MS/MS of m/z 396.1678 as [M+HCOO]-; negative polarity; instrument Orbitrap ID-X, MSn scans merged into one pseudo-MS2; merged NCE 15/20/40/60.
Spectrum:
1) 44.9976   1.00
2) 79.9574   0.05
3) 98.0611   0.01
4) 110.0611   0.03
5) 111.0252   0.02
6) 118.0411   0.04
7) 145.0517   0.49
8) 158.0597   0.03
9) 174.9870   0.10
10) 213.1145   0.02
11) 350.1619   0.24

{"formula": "C19H21N5O2", "name": "N-[(5-METHYLFURAN-2-YL)METHYL]-1-{PYRIDO[2,3-B]PYRAZIN-7-YL}PIPERIDINE-4-CARBOXAMIDE", "smiles": "Cc1ccc(CNC(=O)C2CCN(c3cnc4nccnc4c3)CC2)o1"}
